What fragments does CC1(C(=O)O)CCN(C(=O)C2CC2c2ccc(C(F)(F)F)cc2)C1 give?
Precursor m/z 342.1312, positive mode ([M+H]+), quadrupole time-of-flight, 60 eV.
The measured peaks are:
+++, above 30% of base peak: 84.081 [C5H10N+], 115.055 [C9H7+], 116.063, 127.055, 144.058, 145.046, 164.043 [C10H6F2+], 165.052, 193.047, 195.042 [C11H6F3+]. ++, 5-30%: 109.045 [C7H6F+], 159.042 [C8H6F3+], 175.036, 183.042 [C10H6F3+], 185.058 [C10H8F3+], 223.048.
Collision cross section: 260.2
